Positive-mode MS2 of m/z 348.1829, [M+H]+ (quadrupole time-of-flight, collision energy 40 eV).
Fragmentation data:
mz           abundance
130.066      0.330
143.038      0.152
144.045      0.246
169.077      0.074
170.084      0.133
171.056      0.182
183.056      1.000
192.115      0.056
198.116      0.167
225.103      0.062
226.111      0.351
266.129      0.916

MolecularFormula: C20H21N5O. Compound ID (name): 2-(2-{2-[(4-methyl-1H-pyrazol-1-yl)methyl]pyrrolidine-1-carbonyl}-1H-indol-1-yl)acetonitrile. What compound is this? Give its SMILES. Cc1cnn(CC2CCCN2C(=O)c2cc3ccccc3n2CC#N)c1.
